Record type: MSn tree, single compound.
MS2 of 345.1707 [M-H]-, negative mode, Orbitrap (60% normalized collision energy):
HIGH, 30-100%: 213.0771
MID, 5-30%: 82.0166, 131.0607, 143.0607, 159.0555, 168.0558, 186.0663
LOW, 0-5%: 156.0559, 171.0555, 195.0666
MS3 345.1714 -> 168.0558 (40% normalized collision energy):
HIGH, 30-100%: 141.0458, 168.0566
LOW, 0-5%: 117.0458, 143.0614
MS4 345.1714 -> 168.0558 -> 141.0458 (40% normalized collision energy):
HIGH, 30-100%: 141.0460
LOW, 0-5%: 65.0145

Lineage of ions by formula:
C21H21N4O- -(C11H15NO)-> C10H6N3- -(CHN)-> C9H5N2-
Formula: C21H22N4O
Smiles: CC(CCc1ccccc1)N1CC(O)=C(c2nc3ccccc3[nH]2)C1=N
